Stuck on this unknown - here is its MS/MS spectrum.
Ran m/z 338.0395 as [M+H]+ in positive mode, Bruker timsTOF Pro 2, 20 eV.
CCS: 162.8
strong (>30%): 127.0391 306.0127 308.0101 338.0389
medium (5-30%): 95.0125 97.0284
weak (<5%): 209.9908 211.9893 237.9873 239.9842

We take [M+H]+, so the intact neutral weighs 338.0395 - 1.0073 = 337.0322 Da.
The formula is C15H16BrNO3 (+2.6 ppm, RDBE 8).
Main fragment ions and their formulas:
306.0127 C14H13BrNO2+, loss of methanol (CH4O)
209.9908 C9H9BrN+, loss of C6H8O3
127.0391 C6H7O3+, loss of C9H10BrN
97.0284 C5H5O2+, loss of C10H12BrNO
95.0125 C5H3O2+, loss of C10H14BrNO
Fragments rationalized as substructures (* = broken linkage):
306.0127 *C(=O)C1(C(=O)N2CCc3cccc(Br)c3C2)CC1
209.9908 *N1CCc2cccc(Br)c2C1
127.0391 *C(=O)C1(C(=O)OC)CC1
97.0284 *C1(C(=O)OC)CC1
Taken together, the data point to methyl 1-(8-bromo-1,2,3,4-tetrahydroisoquinoline-2-carbonyl)cyclopropane-1-carboxylate (C15H16BrNO3; COC(=O)C1(C(=O)N2CCc3cccc(Br)c3C2)CC1).
